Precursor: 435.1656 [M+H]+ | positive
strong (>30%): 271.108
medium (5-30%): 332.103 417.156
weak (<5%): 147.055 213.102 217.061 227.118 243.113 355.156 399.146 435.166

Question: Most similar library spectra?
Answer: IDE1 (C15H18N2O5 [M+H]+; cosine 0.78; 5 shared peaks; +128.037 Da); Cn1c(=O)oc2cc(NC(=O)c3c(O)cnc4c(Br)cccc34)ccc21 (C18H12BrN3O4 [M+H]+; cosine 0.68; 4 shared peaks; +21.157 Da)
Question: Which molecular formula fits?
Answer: C23H22N4O5
Question: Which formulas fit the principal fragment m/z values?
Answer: 417.156 C23H21N4O4+; 332.103 C19H14N3O3+; 271.108 C15H15N2O3+; 213.102 C13H13N2O+; 147.055 C8H7N2O+
Question: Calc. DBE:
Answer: 15
Question: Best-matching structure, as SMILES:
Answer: CC1(C)NC2N(C1=O)c1ccccc1C2(O)CC(C(=O)O)n1cnc2ccccc2c1=O
Question: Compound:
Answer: Tryptoquivaline Q
Question: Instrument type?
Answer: Orbitrap ID-X
Question: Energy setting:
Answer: 15% (normalized)
